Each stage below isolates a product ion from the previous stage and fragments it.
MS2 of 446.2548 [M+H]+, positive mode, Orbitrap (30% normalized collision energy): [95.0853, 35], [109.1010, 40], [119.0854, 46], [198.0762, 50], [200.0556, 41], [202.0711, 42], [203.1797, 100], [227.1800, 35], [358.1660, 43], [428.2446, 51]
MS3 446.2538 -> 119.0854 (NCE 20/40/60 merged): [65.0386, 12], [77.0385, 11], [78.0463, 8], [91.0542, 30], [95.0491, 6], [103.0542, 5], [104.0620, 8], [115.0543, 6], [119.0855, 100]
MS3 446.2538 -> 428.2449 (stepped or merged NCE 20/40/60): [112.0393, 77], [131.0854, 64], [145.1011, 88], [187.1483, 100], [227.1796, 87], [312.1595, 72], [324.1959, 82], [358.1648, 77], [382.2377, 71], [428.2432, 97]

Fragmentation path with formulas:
C25H36NO6+ -(C16H25NO6)-> C9H11+
C25H36NO6+ -(H2O)-> C25H34NO5+
- Which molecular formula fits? C25H35NO6
- 2D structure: CC=C(C)C1C=CC2CC(C)CC(C)C2C1C(O)=C1C(=O)NC(CC(C)(O)C(=O)O)C1=O
